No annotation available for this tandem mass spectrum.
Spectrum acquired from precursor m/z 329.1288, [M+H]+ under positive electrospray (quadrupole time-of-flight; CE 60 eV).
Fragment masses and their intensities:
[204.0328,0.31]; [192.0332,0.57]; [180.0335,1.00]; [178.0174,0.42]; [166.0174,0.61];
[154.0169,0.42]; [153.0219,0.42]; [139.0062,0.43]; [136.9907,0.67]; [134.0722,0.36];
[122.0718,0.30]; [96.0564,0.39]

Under [M+H]+, neutral M equals 329.1288 - 1.0073 = 328.1215 Da.
Candidates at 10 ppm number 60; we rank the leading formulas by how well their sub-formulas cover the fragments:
C12H18FN6O2P +0.7 ppm, 100%
C13H20N4O4S +3.0 ppm, 100%
C16H17ClN6 +3.7 ppm, 100%
C13H18ClFN6O +0.2 ppm, 95%
C13H21ClN6S -6.6 ppm, 95%
Coverage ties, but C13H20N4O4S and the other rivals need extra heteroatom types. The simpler C16H17ClN6 is right (+3.7 ppm; RDBE 11).
Which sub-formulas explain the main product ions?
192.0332 C9H7ClN3+, loss of C7H11N3
180.0335 C8H7ClN3+, loss of C8H11N3
166.0174 C7H5ClN3+, loss of C9H13N3
154.0169 C6H5ClN3+, loss of C10H13N3
153.0219 C7H6ClN2+, loss of C9H12N4
139.0062 C6H4ClN2+, loss of C10H14N4
136.9907 C6H2ClN2+, loss of C10H16N4
Substructures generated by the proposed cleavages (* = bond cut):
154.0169 *N(*)c1ncc(C#N)cc1Cl
139.0062 *c1ncc(C#N)cc1Cl
136.9907 *c1ncc(C#N)cc1Cl
Correct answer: c1(C#N)cnc(N2CCCC(c3nncn3C3CC3)C2)c(Cl)c1 with formula C16H17ClN6
